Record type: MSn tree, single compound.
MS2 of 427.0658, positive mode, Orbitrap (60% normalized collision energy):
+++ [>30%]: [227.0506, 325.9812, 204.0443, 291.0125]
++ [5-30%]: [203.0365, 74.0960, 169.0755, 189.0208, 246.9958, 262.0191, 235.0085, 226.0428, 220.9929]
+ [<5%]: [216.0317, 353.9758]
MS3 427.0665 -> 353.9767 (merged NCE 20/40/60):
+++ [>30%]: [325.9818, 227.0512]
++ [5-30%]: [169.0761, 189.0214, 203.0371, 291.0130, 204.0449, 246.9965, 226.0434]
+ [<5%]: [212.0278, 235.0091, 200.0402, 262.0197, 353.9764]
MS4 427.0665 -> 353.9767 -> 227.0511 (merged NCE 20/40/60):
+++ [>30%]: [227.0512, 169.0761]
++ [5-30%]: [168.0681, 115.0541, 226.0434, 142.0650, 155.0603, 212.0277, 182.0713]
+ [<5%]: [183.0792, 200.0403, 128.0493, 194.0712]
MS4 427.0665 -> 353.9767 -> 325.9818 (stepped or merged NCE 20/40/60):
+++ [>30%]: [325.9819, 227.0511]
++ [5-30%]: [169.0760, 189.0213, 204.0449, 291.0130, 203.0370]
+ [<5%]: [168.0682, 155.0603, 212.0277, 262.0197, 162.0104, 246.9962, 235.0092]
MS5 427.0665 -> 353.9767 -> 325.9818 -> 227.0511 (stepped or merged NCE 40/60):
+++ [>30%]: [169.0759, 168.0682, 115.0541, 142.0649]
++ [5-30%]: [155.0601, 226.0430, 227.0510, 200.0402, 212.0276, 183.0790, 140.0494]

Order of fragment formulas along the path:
C17H20ClN4O3S2+ -(C4H11N)-> C13H9ClN3O3S2+ -(CClO3S)-> C12H9N3S+
C17H20ClN4O3S2+ -(C4H11N)-> C13H9ClN3O3S2+ -(CO)-> C12H9ClN3O2S2+ -(ClO2S)-> C12H9N3S+
How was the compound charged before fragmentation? [M+H]+
Proposed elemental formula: C17H19ClN4O3S2
Report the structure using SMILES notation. CCN(CC)C(=O)CSc1ncc2c(n1)-c1cc(Cl)ccc1N(C)S2(=O)=O
